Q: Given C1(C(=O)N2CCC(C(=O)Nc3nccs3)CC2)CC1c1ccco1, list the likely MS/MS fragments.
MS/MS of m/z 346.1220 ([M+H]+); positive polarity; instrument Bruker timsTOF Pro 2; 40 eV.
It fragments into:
[
77.039 | 42% C6H5+
79.055 | 78% C6H7+
84.081 | 21% C5H10N+
94.066 | 4% C6H8N+
101.017 | 64% C3H5N2S+
107.050 | 100% C7H7O+
112.076 | 94% C6H10NO+
126.997 | 3% C4H3N2OS+
135.045 | 88% C8H7O2+
193.043 | 2% C9H9N2OS+
212.085 | 4% C9H14N3OS+
218.119 | 2% C13H16NO2+
]
